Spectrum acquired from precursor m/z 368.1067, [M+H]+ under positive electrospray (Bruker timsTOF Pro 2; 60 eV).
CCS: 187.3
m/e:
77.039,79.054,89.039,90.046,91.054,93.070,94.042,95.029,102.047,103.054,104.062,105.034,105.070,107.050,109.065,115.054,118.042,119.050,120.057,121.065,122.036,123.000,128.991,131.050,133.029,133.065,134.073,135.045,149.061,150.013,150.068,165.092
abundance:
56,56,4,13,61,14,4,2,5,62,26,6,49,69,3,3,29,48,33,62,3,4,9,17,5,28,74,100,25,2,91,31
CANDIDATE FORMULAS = C18H19ClFNO4 (+2.1 ppm), C9H15F6N7S (-5.3 ppm), C8H18Cl2F3N9 (-5.5 ppm), C14H21ClF2N3O2P (-9.2 ppm), C15H18F4NO3P (+9.2 ppm); 118 CHNOPSFCl formulas within 10 ppm
FORMULA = C18H19ClFNO4
FRAGMENTS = 135.045 C8H7O2+; 121.065 C8H9O+; 107.050 C7H7O+; 105.070 C8H9+; 103.054 C8H7+; 91.054 C7H7+; 79.054 C6H7+; 77.039 C6H5+
DIAGNOSTIC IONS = 121.065 = methoxybenzyl; 107.050 = hydroxybenzyl; 91.054 = benzyl/tropylium; 77.039 = phenyl
SMILES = O(C)c1ccc(CCNC(=O)COc2ccc(F)c(Cl)c2)cc1OC
